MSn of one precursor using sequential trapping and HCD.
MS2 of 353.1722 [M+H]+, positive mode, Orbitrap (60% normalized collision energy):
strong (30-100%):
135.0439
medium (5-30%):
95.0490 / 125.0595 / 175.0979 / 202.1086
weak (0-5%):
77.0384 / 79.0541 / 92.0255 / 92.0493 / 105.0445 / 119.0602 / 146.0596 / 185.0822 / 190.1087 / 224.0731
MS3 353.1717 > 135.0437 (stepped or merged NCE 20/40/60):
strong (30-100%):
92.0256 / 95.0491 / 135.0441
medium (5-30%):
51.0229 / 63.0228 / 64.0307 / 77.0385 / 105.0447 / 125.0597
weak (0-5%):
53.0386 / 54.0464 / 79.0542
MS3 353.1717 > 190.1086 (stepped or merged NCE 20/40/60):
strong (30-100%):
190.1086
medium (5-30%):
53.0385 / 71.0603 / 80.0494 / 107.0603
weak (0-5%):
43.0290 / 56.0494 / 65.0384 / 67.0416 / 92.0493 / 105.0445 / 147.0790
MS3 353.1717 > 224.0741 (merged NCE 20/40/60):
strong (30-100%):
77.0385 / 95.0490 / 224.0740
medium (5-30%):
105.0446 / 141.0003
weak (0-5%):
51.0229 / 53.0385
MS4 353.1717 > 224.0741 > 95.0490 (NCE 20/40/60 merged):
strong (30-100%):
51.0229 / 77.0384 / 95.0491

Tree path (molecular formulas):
C18H21N6O2+ -(C10H14N6)-> C8H7O2+
C18H21N6O2+ -(C9H9NO2)-> C9H12N5+
{"formula": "C18H20N6O2", "smiles": "CCc1nc(C2CN(C(=O)c3ccc(OC)cc3)Cc3cn[nH]c32)n[nH]1"}
